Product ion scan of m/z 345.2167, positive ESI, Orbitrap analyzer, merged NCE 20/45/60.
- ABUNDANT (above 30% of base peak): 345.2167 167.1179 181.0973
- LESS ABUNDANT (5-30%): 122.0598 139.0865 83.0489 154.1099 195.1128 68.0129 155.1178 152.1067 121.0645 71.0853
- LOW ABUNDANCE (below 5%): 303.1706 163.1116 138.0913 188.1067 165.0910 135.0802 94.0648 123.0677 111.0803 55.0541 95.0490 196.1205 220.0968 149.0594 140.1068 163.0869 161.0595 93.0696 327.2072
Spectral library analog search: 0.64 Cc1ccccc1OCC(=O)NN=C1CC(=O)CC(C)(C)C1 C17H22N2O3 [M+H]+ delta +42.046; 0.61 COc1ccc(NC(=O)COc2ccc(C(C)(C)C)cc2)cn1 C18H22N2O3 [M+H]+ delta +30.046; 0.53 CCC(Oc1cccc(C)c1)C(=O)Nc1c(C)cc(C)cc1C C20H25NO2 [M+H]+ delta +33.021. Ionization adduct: [M+H]+. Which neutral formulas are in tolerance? C17H32ClF3O (+0.1 ppm), C16H32F3O2P (+0.6 ppm), C14H29N6O2P (+1.3 ppm), C20H28N2O3 (-1.7 ppm), C13H25FN8O2 (+2.8 ppm); 15 CHNOPSFCl formulas within 5 ppm. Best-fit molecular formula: C20H28N2O3. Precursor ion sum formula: C20H29N2O3+. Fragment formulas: 181.0973 C9H13N2O2+, 167.1179 C9H15N2O+, 139.0865 C7H11N2O+, 122.0598 C7H8NO+, 83.0489 C5H7O+. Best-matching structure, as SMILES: Cc1ccc(C(C)C)c(OCC(=O)NN=C2CC(=O)CC(C)(C)C2)c1.
